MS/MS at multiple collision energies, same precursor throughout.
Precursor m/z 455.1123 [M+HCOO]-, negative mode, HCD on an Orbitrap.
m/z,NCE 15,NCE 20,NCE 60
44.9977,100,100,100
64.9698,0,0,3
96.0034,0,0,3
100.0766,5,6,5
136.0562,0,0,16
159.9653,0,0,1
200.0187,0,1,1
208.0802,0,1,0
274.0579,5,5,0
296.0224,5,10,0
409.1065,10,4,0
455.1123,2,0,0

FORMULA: C19H23FN2O3S2
SMILES: CC(C)(C)C(=O)NCCc1ccc(S(=O)(=O)N2CCc3cc(F)ccc32)s1
